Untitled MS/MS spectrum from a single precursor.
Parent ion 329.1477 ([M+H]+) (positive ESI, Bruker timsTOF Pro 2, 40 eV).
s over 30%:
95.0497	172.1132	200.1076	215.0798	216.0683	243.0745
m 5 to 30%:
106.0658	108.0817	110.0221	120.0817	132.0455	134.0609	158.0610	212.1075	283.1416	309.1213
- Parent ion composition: C16H20F3N2O2+
- Composition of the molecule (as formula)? C16H19F3N2O2
- Index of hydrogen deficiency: 7
- Deduced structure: O=C(Nc1cccc2c1CN(CC(F)(F)F)C2)C1(O)CCCC1
